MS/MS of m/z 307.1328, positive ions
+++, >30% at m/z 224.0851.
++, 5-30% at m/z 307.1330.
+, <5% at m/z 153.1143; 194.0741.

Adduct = [M+H]+
Candidate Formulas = C12H22N2O5S (+1.9 ppm), C15H19ClN4O (+2.6 ppm), C15H27ClS2 (+4.1 ppm); 42 CHNOPSFCl formulas within 10 ppm
Formula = C15H19ClN4O
Precursor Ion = C15H20ClN4O+
Groups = tertiary amine; benzene ring; morpholine; aryl chloride
Smiles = CC1COC(c2cccc(Cl)c2)CN1Cc1ncnn1C
Instrument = Bruker timsTOF Pro 2
Collision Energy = 20 eV
Ccs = 174.9
